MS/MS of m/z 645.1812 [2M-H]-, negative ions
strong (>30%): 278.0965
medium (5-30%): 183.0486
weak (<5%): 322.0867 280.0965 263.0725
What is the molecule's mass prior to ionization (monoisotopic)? 323.0940
What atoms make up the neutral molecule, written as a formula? C14H17N3O4S
Assign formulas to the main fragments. 183.0486 C9H11O2S-
Putative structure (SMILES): CC(C)c1cccc(S(=O)(=O)Nc2cnn(C)c2C(=O)O)c1
MS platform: Bruker timsTOF Pro 2
CE: 60 eV
Collision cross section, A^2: 236.7
